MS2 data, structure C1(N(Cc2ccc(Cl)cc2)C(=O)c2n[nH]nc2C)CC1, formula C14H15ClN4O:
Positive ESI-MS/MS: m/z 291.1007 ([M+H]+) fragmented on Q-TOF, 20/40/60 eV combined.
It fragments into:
# strong
125.016 [C7H6Cl+]
# medium
89.039 [C7H5+],99.000
CCS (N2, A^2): 167.7
